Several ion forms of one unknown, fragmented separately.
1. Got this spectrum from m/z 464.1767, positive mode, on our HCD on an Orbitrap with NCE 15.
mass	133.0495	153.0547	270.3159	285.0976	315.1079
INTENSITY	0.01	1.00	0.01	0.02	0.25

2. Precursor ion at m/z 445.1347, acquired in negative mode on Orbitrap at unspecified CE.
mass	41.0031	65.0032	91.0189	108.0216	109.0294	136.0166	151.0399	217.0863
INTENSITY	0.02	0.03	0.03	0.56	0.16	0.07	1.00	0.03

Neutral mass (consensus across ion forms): 446.1429 from 464.1767 as [M+NH4]+; 446.1420 from 445.1347 as [M-H]-
Formula	C19H26O12
Fragments	from the [M-H]- precursor, 151.0399 C8H7O3-, 136.0166 C7H4O3-, 109.0294 C6H5O2-, 108.0216 C6H4O2-, 91.0189 C6H3O-
Class	Organic oxygen compounds > Organooxygen compounds > Carbohydrates and carbohydrate conjugates
Smiles	c1cc(C(C)=O)cc(O)c1OC1OCC(O)C(O)C1OC1(CO)OC(CO)C(O)C1O
